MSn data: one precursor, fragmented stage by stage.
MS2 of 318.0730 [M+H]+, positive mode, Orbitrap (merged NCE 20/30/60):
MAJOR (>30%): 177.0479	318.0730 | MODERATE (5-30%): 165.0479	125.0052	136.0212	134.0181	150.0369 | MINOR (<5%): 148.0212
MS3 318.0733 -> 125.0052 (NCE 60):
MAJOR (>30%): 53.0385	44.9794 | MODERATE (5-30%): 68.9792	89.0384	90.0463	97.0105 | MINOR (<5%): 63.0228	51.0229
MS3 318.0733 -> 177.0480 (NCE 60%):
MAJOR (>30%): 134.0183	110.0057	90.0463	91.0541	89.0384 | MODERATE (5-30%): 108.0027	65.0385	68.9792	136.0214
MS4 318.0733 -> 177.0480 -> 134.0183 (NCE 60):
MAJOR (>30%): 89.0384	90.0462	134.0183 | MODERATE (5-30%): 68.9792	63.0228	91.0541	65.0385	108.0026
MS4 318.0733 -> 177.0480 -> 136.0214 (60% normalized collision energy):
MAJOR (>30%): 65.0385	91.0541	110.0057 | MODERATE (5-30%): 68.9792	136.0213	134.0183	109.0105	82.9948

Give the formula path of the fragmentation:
C15H16N3OS2+ -(C9H11N3S)-> C6H5OS+
C15H16N3OS2+ -(C6H7NOS)-> C9H9N2S+ -(CH3N2)-> C8H6S+
C15H16N3OS2+ -(C6H7NOS)-> C9H9N2S+ -(C2H3N)-> C7H6NS+
FORMULA: C15H15N3OS2
SMILES: Cc1csc(C(=O)NCc2cc(-c3cccs3)nn2C)c1
